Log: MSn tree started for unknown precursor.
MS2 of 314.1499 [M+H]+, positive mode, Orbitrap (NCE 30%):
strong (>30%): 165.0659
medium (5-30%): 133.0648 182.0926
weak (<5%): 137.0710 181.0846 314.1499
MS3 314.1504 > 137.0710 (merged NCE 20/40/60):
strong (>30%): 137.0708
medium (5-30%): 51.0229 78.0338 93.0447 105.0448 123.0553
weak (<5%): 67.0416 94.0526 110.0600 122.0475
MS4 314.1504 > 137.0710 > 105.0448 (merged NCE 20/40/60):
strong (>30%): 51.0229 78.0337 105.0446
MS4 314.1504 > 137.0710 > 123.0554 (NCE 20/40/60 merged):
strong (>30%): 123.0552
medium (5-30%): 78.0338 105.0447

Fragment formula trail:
C17H20N3O3+ -(C10H11NO2)-> C7H9N2O+ -(CH4O)-> C6H5N2+
C17H20N3O3+ -(C10H11NO2)-> C7H9N2O+ -(CH2)-> C6H7N2O+
{"formula": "C17H19N3O3", "smiles": "COc1cc(CNC(=O)NC2c3ccccc3CC2O)ccn1"}
